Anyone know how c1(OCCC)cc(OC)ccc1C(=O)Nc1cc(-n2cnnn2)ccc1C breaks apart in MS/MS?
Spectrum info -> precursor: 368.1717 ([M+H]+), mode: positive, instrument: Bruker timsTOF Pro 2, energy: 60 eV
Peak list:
         Product m/z    RelativeIntensity
              77.040                    2
              80.027                    3
              95.050                   34
             106.066                    7
             107.074                   12
             108.022                   13
             121.065                    2
             123.045                    8
             133.065                   11
             137.061                    5
             148.087                    4
             151.040                  100
Collision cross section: 270.2
